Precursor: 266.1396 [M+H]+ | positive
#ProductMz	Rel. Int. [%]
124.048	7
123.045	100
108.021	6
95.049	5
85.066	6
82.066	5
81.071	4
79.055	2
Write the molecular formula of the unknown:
C14H19NO4
For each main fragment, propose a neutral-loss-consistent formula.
123.045 C7H7O2+, 108.021 C6H4O2+, 95.049 C6H7O+, 85.066 C5H9O+, 82.066 C5H8N+, 81.071 C6H9+
Annotated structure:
CCc1occc1C(=O)N1CCC(CC(=O)O)CC1
Instrument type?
Bruker timsTOF Pro 2
Which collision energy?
40 eV
Collision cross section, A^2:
160.7
